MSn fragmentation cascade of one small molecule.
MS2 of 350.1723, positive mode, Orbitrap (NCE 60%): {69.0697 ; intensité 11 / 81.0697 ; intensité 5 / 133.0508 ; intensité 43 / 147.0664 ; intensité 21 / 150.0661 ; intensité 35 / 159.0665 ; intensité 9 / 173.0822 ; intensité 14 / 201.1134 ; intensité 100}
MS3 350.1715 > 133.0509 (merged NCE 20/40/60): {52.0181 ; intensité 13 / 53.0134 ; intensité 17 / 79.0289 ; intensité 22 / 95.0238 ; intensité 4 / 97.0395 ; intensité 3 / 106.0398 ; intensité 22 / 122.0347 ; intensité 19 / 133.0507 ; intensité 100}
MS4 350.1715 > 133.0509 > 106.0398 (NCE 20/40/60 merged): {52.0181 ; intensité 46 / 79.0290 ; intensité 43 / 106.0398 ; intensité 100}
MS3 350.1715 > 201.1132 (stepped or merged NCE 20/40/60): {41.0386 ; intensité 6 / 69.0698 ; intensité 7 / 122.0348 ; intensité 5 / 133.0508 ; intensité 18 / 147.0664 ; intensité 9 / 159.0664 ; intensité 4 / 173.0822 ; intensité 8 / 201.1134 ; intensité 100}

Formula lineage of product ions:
C18H20N7O+ -(C12H15N3O)-> C6H5N4+ -(CHN)-> C5H4N3+
C18H20N7O+ -(C7H7N3O)-> C11H13N4+
{"adduct": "[M+H]+", "formula": "C18H19N7O", "smiles": "Cc1cn2nc(OCC3CCN(c4nccc(C#N)n4)CC3)ccc2n1"}
